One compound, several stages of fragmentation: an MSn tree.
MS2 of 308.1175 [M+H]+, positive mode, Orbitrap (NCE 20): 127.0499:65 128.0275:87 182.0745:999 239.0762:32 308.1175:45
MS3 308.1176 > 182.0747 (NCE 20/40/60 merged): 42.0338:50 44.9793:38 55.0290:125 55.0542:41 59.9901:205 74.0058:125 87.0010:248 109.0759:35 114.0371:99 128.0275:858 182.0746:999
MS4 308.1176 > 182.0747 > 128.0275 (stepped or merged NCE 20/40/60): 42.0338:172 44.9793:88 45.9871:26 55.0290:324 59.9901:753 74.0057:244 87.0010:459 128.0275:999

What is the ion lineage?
C13H18N5O2S+ -(C5H6N2O2)-> C8H12N3S+ -(C4H6)-> C4H6N3S+
1. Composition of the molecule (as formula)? C13H17N5O2S
2. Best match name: 5-methoxy-2-{[1-(3-methyl-1,2,4-thiadiazol-5-yl)piperidin-4-yl]oxy}pyrimidine
3. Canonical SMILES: C1CC(Oc2ncc(OC)cn2)CCN1c1nc(C)ns1
